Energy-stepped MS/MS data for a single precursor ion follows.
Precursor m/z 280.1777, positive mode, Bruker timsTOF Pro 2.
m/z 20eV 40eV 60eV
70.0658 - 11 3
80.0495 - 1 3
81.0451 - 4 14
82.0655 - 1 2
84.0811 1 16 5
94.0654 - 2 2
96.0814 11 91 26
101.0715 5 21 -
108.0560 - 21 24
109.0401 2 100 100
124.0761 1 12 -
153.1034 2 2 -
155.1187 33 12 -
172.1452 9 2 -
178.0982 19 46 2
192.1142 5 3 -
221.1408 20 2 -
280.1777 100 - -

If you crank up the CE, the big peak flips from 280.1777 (C13H22N5O2+) to 109.0401 (C5H5N2O+).
Q: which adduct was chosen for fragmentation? [M+H]+. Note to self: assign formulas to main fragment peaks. 221.1408 C11H17N4O+; 178.0982 C9H12N3O+; 155.1187 C8H15N2O+; 124.0761 C7H10NO+; 109.0401 C5H5N2O+; 108.0560 C5H6N3+; 101.0715 C4H9N2O+; 96.0814 C6H10N+. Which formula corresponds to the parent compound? C13H21N5O2. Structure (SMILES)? CNC(=O)CN1CCC(NC(=O)c2c[nH]c(C)n2)CC1.
